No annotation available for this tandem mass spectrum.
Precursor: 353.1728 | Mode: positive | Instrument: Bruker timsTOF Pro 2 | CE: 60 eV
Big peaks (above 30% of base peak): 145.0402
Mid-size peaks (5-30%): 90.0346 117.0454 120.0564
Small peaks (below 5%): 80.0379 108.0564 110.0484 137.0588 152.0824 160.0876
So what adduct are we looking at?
[M+H]+
State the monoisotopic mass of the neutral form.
352.1648
Annotated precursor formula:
C18H21N6O2+
Main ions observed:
145.0402 C8H5N2O+; 117.0454 C7H5N2+; 90.0346 C6H4N+
Ion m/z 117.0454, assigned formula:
C7H5N2+
What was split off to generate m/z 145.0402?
C10H16N4O
Empirical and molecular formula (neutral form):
C18H20N6O2
Double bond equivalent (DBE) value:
12
Which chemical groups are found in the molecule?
amide; methoxy; aniline nitrogen; pyridine; pyrrolidine; pyrazole; pyrimidine
2D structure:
COC1CC(CNC(=O)c2cnn3ccccc23)N(c2ccncn2)C1
